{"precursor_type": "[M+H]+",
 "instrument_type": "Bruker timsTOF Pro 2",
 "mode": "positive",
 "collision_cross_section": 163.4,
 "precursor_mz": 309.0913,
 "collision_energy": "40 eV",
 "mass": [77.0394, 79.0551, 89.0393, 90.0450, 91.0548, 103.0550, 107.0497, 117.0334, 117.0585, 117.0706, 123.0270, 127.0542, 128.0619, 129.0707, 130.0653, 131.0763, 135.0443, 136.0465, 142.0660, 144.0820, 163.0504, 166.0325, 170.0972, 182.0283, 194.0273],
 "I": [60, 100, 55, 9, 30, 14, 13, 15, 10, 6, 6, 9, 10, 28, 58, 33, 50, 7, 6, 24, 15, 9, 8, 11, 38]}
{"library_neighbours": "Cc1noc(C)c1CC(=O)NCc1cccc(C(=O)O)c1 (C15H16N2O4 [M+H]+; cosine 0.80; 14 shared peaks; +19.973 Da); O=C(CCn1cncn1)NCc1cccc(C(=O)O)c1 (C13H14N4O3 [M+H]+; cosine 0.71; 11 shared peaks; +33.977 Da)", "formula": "C14H16N2O4S", "diagnostic_ions": "91.0548 = benzyl/tropylium; 77.0394 = phenyl", "smiles": "C=CCN(CCC#N)S(=O)(=O)c1cccc(CC(=O)O)c1", "name": "2-{3-[(2-cyanoethyl)(prop-2-en-1-yl)sulfamoyl]phenyl}acetic acid"}
